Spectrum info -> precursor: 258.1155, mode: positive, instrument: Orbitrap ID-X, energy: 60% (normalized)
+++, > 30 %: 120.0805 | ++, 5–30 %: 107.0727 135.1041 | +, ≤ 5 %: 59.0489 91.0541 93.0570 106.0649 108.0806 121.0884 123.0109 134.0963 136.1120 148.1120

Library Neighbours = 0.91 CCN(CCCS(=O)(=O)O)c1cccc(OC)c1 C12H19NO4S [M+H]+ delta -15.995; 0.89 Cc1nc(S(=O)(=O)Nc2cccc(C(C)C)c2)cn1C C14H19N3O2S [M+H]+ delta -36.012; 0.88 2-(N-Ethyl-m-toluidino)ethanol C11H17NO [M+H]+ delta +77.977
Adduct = [M+H]+
Neutral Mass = 257.1086
Candidate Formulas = C10H21F2NS2 (-0.5 ppm), C12H19NO3S (-1.3 ppm), C10H13F2N5O (-2.3 ppm), C6H20N5O2PS (+2.7 ppm); 8 CHNOPSFCl formulas within 5 ppm
Formula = C12H19NO3S
Precursor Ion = C12H20NO3S+
Fragments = 135.1041 C9H13N+, 120.0805 C8H10N+, 108.0806 C7H10N+, 107.0727 C7H9N+, 106.0649 C7H8N+
Smiles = CCN(CCCS(=O)(=O)O)c1cccc(C)c1
